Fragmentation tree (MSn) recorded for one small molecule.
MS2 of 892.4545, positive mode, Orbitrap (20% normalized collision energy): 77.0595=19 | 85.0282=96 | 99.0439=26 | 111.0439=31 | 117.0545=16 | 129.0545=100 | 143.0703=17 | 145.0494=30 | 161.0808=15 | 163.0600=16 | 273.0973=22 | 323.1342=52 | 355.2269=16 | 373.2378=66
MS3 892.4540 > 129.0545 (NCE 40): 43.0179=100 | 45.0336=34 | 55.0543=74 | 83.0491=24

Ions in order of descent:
C42H70NO19+ -(C36H61NO16)-> C6H9O3+
Question: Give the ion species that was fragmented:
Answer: [M+NH4]+
Question: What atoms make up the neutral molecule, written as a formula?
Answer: C42H66O19
Question: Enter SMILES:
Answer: OC1C(OC2C(C)OC(OC3CCC4(C)C(CCC5C4CCC46COC7(COC(=O)C7)C4CCC56O)C3)C(O)C2OC)OC(CO)C(OC2OC(CO)C(O)C(O)C2O)C1O
